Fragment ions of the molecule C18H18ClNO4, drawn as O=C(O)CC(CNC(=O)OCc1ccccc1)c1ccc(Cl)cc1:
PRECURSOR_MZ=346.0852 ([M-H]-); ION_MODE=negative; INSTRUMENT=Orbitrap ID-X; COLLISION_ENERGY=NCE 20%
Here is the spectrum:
LARGE [30-100%]: 195.021 [C10H8ClO2-] 153.010 [C8H6ClO-] 151.031 [C9H8Cl-] | MEDIUM [5-30%]: 41.998 [CNO-] | SMALL [0-5%]: 238.027 [C11H9ClNO3-] 41.003 [C2HO-]
